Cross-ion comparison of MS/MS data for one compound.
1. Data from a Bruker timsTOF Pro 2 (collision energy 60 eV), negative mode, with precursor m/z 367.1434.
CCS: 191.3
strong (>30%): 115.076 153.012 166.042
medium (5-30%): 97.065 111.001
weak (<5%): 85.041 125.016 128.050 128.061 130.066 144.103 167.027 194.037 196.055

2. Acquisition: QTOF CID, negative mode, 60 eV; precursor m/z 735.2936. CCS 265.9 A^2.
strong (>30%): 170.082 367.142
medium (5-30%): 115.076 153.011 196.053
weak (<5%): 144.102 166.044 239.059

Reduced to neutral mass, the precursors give 368.1507 from 367.1434 as [M-H]-, 368.1504 from 735.2936 as [2M-H]-.
{"formula": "C18H25ClN2O4", "fragments": "from the [2M-H]- precursor, 367.142 C18H24ClN2O4-, 196.053 C10H11ClNO-, 170.082 C8H12NO3-, 153.011 C8H6ClO-, 115.076 C6H11O2-", "smiles": "CC(C)CC(CNC(=O)N1CCOC(c2cccc(Cl)c2)C1)C(=O)O", "name": "2-({[2-(3-chlorophenyl)morpholine-4-carbonyl]amino}methyl)-4-methylpentanoic acid"}
